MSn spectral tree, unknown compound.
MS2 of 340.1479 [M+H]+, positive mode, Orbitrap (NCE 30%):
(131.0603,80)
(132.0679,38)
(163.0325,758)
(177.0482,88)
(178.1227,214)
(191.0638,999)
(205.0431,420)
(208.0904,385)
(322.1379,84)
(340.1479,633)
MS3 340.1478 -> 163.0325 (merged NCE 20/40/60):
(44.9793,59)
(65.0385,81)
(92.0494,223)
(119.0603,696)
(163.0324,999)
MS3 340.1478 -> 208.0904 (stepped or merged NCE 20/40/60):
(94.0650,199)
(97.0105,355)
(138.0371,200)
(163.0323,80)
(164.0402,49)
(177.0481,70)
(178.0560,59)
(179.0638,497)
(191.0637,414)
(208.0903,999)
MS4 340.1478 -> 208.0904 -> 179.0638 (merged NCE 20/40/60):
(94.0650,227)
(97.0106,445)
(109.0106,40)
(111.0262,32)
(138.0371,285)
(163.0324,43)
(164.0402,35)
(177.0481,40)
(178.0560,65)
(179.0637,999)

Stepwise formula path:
C19H22N3OS+ -(C11H15NO)-> C8H7N2S+
C19H22N3OS+ -(C9H8O)-> C10H14N3S+ -(CH3N)-> C9H11N2S+
1. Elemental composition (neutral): C19H21N3OS
2. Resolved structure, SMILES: Cn1cc(-c2cccs2)nc1CCNC(=O)CCc1ccccc1
